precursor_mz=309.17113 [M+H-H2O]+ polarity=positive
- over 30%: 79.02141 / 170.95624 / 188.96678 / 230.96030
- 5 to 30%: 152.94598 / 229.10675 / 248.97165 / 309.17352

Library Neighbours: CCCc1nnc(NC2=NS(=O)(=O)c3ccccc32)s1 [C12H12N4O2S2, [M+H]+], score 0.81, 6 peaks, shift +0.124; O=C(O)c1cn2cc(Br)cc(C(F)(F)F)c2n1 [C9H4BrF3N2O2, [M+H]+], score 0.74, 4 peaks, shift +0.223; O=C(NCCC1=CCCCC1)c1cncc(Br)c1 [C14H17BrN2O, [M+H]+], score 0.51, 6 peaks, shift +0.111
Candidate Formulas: C18H22N4O2 (+0.4 ppm), C18H30OS2 (+1.9 ppm), C12H28Cl2N6 (-2.6 ppm); 16 CHNOPSFCl formulas within 5 ppm
Formula: C18H22N4O2
Rdbe: 10
Instrument: Orbitrap ID-X
Collision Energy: NCE 20%
